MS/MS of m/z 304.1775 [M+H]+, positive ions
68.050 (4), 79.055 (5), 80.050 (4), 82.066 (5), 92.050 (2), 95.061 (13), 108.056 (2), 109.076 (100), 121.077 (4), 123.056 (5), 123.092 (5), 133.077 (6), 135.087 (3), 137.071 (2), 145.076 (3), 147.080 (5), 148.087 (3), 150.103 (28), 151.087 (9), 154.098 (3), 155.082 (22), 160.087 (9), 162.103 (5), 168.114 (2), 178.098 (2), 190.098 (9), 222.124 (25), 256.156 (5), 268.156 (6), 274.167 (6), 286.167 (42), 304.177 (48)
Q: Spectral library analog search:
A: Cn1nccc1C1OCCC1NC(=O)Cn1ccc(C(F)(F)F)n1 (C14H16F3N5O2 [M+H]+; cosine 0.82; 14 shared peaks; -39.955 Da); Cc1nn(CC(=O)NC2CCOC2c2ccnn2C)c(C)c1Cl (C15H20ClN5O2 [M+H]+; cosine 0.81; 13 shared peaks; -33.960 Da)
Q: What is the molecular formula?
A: C15H21N5O2
Q: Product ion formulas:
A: 286.167 C15H20N5O+; 222.124 C11H16N3O2+; 150.103 C8H12N3+; 109.076 C6H9N2+; 95.061 C5H7N2+
Q: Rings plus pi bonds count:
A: 8
Q: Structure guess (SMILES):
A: C1(NC(=O)Cn2nc(C)cc2C)CCOC1c1ccnn1C
Q: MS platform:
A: Bruker timsTOF Pro 2
Q: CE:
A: 20/40/60 eV combined
Q: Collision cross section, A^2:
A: 166.3
